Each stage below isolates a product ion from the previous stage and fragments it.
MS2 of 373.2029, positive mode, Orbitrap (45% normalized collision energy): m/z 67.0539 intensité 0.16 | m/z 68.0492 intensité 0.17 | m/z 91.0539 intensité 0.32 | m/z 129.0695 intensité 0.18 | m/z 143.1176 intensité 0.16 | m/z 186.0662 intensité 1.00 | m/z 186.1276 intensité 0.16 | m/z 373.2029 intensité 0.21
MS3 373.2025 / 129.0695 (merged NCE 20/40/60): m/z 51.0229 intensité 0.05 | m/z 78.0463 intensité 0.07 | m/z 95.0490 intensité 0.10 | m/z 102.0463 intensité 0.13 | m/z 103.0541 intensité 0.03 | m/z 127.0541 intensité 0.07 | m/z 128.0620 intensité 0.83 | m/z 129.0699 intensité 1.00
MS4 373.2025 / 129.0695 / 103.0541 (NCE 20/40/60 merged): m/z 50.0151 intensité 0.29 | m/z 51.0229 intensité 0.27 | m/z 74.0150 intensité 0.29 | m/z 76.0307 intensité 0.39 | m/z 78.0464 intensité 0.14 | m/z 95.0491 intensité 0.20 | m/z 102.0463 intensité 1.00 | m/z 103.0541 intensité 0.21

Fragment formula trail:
C23H25N4O+, minus C13H16N4O gives C10H9+, minus C2H2 gives C8H7+
The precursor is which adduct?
[M+H]+
Elemental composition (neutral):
C23H24N4O
Please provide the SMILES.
Cc1nc(-c2ccc(C(=O)N3C4CCC3CC(c3ccccc3)C4)cc2)n[nH]1
